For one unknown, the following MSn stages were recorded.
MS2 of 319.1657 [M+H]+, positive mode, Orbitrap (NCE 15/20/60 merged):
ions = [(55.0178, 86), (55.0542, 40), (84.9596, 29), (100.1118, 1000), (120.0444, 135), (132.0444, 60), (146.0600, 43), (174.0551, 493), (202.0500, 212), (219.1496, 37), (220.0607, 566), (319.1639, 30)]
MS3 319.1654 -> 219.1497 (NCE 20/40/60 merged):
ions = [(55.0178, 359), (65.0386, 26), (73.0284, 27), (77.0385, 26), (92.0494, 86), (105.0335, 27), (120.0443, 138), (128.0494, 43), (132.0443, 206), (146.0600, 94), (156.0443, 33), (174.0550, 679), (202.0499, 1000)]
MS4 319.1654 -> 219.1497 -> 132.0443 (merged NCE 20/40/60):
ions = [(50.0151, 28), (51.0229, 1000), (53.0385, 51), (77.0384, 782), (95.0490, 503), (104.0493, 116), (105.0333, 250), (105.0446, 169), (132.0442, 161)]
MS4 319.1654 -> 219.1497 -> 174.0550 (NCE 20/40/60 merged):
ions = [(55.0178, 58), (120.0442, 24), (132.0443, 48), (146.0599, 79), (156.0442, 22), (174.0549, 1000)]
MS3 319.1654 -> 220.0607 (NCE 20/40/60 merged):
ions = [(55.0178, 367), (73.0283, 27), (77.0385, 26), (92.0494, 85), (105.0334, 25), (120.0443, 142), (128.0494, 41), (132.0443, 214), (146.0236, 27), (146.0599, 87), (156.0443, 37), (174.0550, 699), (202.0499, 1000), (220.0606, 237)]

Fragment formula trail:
C17H23N2O4+ -(C4H4O3)-> C13H19N2O+ -(C5H13N)-> C8H6NO+
C17H23N2O4+ -(C6H13N)-> C11H10NO4+
{"formula": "C17H22N2O4", "name": "4-[2-(1-azepanylcarbonyl)anilino]-4-oxobutanoic acid", "smiles": "O=C(O)CCC(=O)Nc1ccccc1C(=O)N1CCCCCC1"}
